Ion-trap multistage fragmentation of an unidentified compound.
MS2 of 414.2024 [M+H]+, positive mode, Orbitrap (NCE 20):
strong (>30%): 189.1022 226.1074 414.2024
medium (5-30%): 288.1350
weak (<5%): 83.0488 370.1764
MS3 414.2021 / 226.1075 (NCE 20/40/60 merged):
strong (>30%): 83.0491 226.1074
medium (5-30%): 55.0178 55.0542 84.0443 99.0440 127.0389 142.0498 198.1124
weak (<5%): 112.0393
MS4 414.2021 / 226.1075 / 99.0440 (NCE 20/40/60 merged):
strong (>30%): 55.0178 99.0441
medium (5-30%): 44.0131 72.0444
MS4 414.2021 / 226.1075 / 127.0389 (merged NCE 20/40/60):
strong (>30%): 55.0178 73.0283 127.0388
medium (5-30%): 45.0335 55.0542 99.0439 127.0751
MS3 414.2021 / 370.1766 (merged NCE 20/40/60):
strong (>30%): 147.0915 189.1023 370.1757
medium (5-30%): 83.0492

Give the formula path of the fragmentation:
C22H28N3O5+, minus C11H12N2O gives C11H16NO4+, minus C6H9NO2 gives C5H7O2+
C22H28N3O5+, minus C11H12N2O gives C11H16NO4+, minus C5H9NO gives C6H7O3+
C22H28N3O5+, minus C2H4O gives C20H24N3O4+
FORMULA: C22H27N3O5
SMILES: CC(=O)N1CCc2cc(N3CC(C(=O)N4CCC5(CC4)OCCO5)CC3=O)ccc21
NAME: 1-(1-ACETYL-2,3-DIHYDRO-1H-INDOL-5-YL)-4-{1,4-DIOXA-8-AZASPIRO[4.5]DECANE-8-CARBONYL}PYRROLIDIN-2-ONE
